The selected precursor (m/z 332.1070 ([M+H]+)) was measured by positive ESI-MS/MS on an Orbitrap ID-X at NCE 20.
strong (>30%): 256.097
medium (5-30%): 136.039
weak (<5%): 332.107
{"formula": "C16H17N3O3S", "groups": "nitro; thioether; benzene ring", "smiles": "N=C(N)SCCc1ccc(OCc2ccc([N+](=O)[O-])cc2)cc1"}
